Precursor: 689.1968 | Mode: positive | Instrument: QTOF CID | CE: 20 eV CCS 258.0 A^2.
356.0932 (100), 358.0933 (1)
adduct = [2M+Na]+
formula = C17H19NO4S
